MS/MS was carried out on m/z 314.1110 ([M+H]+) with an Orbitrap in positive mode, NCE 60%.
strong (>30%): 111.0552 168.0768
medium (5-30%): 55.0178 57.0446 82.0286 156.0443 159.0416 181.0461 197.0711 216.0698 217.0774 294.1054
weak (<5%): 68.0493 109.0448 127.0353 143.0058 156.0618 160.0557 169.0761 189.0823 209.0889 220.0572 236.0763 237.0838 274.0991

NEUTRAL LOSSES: FH (hydrogen fluoride) to 294.1054
FORMULA: C14H14F3N3O2
SMILES: Cn1c(NCc2cccc(C(F)(F)F)c2)cc(=O)n(C)c1=O
